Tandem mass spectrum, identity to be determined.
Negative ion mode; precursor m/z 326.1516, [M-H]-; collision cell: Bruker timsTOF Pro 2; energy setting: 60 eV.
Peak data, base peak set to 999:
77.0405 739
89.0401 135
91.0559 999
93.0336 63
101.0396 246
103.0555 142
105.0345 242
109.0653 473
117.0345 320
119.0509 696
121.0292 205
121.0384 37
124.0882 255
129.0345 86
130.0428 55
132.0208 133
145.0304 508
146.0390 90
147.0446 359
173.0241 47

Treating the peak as [M-H]- leaves a neutral of 326.1516 + 1.0073 = 327.1589 Da.
Only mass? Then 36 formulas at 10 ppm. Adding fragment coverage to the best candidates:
C11H21N9OS -0.3 ppm, 100%
C18H21N3O3 +1.8 ppm, 99%
C13H22ClN7O +4.4 ppm, 100%
C12H22N7O2P +4.9 ppm, 100%
C11H18FN9O2 +6.5 ppm, 100%
Candidate C18H21N3O3 preferred (+1.8 ppm, RDBE 10); candidates such as C11H21N9OS achieve the same coverage only with more heteroatom kinds.
Which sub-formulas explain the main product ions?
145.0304 C9H5O2-, loss of C9H15N3O
119.0509 C8H7O-, loss of C10H13N3O2
109.0653 C7H9O-, loss of C11H11N3O2
91.0559 C7H7-, loss of C11H13N3O3
77.0405 C6H5-, loss of C12H15N3O3
Record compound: 2-(2,3-dihydro-1,4-benzodioxin-6-yl)-N-(1,3,4-trimethyl-1H-pyrazol-5-yl)cyclopropane-1-carboxamide [C18H21N3O3] Cc1nn(C)c(NC(=O)C2CC2c2ccc3c(c2)OCCO3)c1C
